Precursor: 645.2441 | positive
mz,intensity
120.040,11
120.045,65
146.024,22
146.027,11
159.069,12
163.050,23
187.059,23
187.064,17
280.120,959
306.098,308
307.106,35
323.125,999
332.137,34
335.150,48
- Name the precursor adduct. [2M+H]+
- Monoisotopic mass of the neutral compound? 322.1178
- Identify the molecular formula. C16H14N6O2
- Precursor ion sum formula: C32H29N12O4+
- Annotated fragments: 323.125 C16H15N6O2+, 306.098 C16H12N5O2+, 280.120 C15H14N5O+
- Compound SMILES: NC(=O)Nc1cccc(C(=O)Nc2cccc(-c3nnc[nH]3)c2)c1
- Instrument: Bruker timsTOF Pro 2
- Energy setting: stepped 20/40/60 eV
- CCS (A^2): 241.9
